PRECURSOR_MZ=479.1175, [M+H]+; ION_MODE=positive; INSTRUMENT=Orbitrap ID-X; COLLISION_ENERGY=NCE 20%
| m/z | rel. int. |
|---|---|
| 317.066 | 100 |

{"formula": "C22H22O12", "neutral_losses": "C6H10O5 (an anhydrohexose) to 317.066", "smiles": "COc1c(OC2OC(CO)C(O)C(O)C2O)cc2oc(-c3ccc(O)c(O)c3)cc(=O)c2c1O", "name": "Nepitrin"}
